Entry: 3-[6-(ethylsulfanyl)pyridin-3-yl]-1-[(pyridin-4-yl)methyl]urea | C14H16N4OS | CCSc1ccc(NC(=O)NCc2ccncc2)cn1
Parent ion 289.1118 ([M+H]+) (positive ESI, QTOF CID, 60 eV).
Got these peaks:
<x>80.0496 91.0295 93.0449 93.0579 119.0246 126.0251 135.0560 153.0122</x>
<RelativeIntensity>15 23 16 31 100 9 12 41</RelativeIntensity>
<assignment>"C5H6N+" "C5H3N2+" "C5H5N2+" "C6H7N+" "C6H3N2O+" "C5H6N2S+" "C7H7N2O+" "C6H5N2OS+"</assignment>
